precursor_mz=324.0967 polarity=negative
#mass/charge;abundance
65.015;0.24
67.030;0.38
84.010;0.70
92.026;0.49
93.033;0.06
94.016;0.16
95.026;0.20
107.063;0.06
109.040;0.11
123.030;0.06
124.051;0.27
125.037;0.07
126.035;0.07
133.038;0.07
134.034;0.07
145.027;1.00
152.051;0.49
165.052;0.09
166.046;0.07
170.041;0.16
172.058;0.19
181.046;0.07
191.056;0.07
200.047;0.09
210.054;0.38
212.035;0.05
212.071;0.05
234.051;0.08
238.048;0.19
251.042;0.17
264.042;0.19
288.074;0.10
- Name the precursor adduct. [M-H]-
- What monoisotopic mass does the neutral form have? 325.1038
- Formula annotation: C15H14F3N3O2
- Looking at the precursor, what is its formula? C15H13F3N3O2-
- Assign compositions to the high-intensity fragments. 145.027 C7H4F3-, 92.026 C4H2N3-, 84.010 C3H2NO2-
- Substructure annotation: amide; alcohol; benzene ring; pyrrolidine; pyrazole; trifluoromethyl
- Identify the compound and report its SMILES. O=C(c1cc[nH]n1)N1CC(O)CC1c1ccc(C(F)(F)F)cc1
- MS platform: Bruker timsTOF Pro 2
- Which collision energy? 60 eV
- Collision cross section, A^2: 173.0
